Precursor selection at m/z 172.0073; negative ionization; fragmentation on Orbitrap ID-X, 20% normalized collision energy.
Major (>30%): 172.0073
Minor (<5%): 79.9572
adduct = [M-H]-
neutral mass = 173.0147
candidate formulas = C6H7NO3S (-0.5 ppm), C4H9F2NS2 (+0.7 ppm), C4HF2N5O (-2.0 ppm)
formula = C6H7NO3S
class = Benzenoids > Benzene and substituted derivatives > Benzenesulfonic acids and derivatives
groups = aniline nitrogen; sulfonic acid; benzene ring
smiles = Nc1ccccc1S(=O)(=O)O
name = 2-Aminobenzenesulfonic acid
